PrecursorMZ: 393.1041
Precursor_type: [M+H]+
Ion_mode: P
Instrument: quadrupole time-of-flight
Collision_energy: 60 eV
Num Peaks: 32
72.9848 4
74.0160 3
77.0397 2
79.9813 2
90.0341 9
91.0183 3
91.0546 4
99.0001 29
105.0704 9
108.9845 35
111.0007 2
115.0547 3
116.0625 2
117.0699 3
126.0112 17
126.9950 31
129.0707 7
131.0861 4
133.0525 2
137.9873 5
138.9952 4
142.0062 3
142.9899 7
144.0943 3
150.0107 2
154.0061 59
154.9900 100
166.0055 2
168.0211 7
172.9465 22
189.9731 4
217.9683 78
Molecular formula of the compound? C19H21ClN2O3S. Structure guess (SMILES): Cc1ccccc1C1CCN(C(=O)c2ccc(S(N)(=O)=O)c(Cl)c2)CC1.
